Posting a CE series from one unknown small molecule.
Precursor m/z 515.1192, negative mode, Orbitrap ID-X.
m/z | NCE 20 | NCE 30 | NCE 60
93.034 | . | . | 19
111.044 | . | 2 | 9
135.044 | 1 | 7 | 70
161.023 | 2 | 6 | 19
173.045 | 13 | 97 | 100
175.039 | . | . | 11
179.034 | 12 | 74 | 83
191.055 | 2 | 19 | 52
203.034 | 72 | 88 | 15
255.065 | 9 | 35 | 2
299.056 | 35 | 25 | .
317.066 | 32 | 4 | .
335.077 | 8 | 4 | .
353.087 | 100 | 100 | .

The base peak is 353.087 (C16H17O9-) when the collision energy is low and 173.045 (C7H9O5-) when it is high.
{"adduct": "[M-H]-", "fragments": "353.087 C16H17O9-; 317.066 C16H13O7-; 299.056 C16H11O6-; 255.065 C15H11O4-; 203.034 C11H7O4-; 191.055 C7H11O6-; 179.034 C9H7O4-; 175.039 C10H7O3-", "formula": "C25H24O12", "smiles": "O=C(C=Cc1ccc(O)c(O)c1)OC1C(O)CC(OC(=O)C=Cc2ccc(O)c(O)c2)(C(=O)O)CC1O", "name": "1,4-Dicaffeoylquinic acid", "main_family": "Asteraceae"}
